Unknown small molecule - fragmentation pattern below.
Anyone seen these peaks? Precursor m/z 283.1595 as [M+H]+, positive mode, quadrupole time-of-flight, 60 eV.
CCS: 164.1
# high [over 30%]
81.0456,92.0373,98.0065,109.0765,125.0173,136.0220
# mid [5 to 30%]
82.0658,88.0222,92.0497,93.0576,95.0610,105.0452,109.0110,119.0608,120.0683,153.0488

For [M+H]+ the neutral molecule weighs 283.1595 - 1.0073 = 282.1522.
The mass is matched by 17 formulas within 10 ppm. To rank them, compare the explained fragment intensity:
C13H22N4OS +2.8 ppm, 82%
C18H19FN2 -3.6 ppm, 42%
C15H20F2N2O -7.6 ppm, 42%
The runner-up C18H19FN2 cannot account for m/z 136.0220, which C13H22N4OS explains as C7H6NS+.
Preferred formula C13H22N4OS -- +2.8 ppm, RDBE 5, strongest fragment support.
The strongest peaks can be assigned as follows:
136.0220 C7H6NS+, loss of C6H17N3O
125.0173 C5H5N2S+, loss of C8H18N2O
109.0765 C6H9N2+, loss of C7H14N2OS
98.0065 C4H4NS+, loss of C9H19N3O
92.0373 C5H4N2+, loss of C8H19N2OS
88.0222 C3H6NS+, loss of C10H17N3O
81.0456 C4H5N2+, loss of C9H18N2OS
Fragment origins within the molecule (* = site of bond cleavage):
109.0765 *C(*)c1cnn(CC)c1
98.0065 *C1CSCCN1*
81.0456 *Cn1cc(*)cn1
Here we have 2-[3-(1-ethyl-1H-pyrazol-4-yl)thiomorpholin-4-yl]-N,N-dimethylacetamide, C13H22N4OS, whose SMILES is CCn1cc(C2CSCCN2CC(=O)N(C)C)cn1.
